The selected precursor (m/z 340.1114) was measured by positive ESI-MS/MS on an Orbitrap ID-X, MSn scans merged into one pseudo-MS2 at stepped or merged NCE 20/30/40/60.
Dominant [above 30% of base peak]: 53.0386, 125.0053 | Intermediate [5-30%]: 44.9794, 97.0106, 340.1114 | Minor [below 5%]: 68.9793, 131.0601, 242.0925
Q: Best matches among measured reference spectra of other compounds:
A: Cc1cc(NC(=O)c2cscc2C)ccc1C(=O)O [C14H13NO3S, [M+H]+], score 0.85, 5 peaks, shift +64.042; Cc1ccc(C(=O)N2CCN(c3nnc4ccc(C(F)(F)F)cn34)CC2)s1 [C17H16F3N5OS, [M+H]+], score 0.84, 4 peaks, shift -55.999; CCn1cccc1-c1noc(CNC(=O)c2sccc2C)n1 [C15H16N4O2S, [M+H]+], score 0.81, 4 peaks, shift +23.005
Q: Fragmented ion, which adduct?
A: [M+H]+
Q: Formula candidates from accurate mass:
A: C18H17N3O2S (-0.1 ppm), C10H13N9O5 (+0.5 ppm), C10H19ClFN7OS (-0.9 ppm), C11H22F4NO2PS (-1.1 ppm), C19H18NO3P (+5.0 ppm); 39 CHNOPSFCl formulas within 5 ppm
Q: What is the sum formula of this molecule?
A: C18H17N3O2S
Q: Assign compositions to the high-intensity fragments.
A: 125.0053 C6H5OS+, 97.0106 C5H5S+, 53.0386 C4H5+
Q: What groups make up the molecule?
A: amide, benzene ring, pyrrolidine, thiophene
Q: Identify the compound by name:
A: 5-[1-(3-METHYLTHIOPHENE-2-CARBONYL)PYRROLIDIN-3-YL]-3-PHENYL-1,2,4-OXADIAZOLE
Q: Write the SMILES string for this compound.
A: Cc1ccsc1C(=O)N1CCC(c2nc(-c3ccccc3)no2)C1
